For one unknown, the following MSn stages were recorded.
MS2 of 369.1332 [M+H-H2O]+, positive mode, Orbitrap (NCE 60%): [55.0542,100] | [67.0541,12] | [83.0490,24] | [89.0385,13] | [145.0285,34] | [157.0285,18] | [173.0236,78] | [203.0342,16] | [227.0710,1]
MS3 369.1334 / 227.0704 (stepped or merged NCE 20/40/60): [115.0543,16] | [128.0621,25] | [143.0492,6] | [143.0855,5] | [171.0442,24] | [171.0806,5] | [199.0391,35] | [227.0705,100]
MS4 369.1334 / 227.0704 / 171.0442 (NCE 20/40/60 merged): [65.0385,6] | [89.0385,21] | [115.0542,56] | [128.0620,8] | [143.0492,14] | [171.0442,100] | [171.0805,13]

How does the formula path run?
C21H21O6+, minus C7H10O3 gives C14H11O3+, minus C3H4O gives C11H7O2+
Neutral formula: C21H22O7. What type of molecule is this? Phenylpropanoids and polyketides > Coumarins and derivatives > Furanocoumarins. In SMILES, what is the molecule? CC=C(C)C(=O)OC(C)(C)C(O)COc1c2occc2cc2ccc(=O)oc12.
